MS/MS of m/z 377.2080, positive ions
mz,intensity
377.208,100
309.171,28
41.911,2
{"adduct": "[M+H]+", "neutral_mass": "376.2012", "formula": "C21H24N6O", "smiles": "COc1ccccc1-c1c(C)nn2c(NCCCn3ccnc3)cc(C)nc12", "instrument": "Orbitrap ID-X", "collision_energy": "NCE 20%"}
